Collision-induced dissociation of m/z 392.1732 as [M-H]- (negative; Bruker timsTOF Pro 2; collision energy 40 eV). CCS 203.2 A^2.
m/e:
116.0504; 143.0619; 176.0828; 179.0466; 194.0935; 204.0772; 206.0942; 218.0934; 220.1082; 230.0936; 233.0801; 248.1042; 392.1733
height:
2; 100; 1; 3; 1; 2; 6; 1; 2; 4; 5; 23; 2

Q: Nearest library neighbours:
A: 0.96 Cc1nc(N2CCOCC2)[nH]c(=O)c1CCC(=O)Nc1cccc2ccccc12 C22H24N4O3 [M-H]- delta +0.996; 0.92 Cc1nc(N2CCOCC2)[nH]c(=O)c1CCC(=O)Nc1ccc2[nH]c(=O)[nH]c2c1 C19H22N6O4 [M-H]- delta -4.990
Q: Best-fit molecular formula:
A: C21H23N5O3
Q: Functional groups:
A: amide; benzene ring; pyridine; morpholine; pyrimidine
Q: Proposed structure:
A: Cc1nc(N2CCOCC2)[nH]c(=O)c1CCC(=O)Nc1cnc2ccccc2c1
Q: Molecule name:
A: 3-[4-methyl-2-(morpholin-4-yl)-6-oxo-1,6-dihydropyrimidin-5-yl]-N-(quinolin-3-yl)propanamide
